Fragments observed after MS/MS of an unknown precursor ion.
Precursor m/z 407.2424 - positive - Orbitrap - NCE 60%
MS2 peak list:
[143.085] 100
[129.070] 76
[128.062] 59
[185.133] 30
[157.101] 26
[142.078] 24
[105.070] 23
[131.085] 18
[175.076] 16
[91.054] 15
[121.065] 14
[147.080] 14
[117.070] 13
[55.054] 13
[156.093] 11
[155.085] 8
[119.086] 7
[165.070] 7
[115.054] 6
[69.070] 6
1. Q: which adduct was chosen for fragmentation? [M+H]+
2. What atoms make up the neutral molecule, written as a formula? C23H34O6
3. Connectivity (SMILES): C=C1C(=O)OC2CC(C)=C(C(C)CCCOC(C)=O)C(OC(=O)CC(C)CC)C12
